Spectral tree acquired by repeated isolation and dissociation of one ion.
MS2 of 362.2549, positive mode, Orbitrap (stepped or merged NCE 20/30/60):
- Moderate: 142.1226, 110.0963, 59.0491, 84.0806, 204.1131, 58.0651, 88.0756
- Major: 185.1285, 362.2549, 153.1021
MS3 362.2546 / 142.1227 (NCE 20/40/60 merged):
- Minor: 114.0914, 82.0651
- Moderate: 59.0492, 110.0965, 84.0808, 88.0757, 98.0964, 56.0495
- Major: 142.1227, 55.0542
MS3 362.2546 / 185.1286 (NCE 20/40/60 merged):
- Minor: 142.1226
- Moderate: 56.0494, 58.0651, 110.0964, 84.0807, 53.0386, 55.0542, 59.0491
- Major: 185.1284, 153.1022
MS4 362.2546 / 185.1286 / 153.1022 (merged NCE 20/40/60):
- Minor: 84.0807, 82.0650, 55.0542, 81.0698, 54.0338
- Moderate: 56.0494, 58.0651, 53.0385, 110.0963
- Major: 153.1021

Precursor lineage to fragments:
C19H32N5O2+, minus C11H16N4O gives C8H16NO+
C19H32N5O2+, minus C10H15N3 gives C9H17N2O2+, minus CH4O gives C8H13N2O+
adduct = [M+H]+
formula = C19H31N5O2
smiles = COCCN1CCC(NC(=O)N2CCc3cnc(C(C)C)nc3C2)CC1
